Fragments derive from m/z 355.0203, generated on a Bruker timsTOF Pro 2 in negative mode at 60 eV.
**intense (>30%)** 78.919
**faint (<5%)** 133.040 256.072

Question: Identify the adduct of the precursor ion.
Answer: [M-H]-
Question: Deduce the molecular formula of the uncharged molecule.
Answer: C16H13BrN4O
Question: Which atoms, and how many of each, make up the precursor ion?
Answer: C16H12BrN4O-
Question: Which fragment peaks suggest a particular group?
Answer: 78.919 = bromide
Question: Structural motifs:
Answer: amide, benzene ring, pyridine, pyrazole, aryl bromide
Question: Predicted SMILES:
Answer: Cc1ncccc1NC(=O)c1ccc(-n2cc(Br)cn2)cc1
Question: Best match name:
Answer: 4-(4-bromo-1H-pyrazol-1-yl)-N-(2-methylpyridin-3-yl)benzamide
